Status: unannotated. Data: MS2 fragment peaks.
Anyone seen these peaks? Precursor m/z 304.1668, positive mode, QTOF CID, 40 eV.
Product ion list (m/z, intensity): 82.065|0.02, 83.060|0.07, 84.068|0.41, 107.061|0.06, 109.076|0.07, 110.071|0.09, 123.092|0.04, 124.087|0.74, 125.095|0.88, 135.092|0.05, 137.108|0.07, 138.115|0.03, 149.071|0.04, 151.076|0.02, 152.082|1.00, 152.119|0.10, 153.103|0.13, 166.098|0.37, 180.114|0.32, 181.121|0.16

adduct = [M+H]+
neutral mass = 303.1583
precursor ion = C16H22N3O3+
formula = C16H21N3O3
rdbe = 8
groups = amide, methoxy, benzene ring, pyrazole
smiles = COc1ccc(OC(C)C(=O)Nc2c(C)nn(C)c2C)cc1
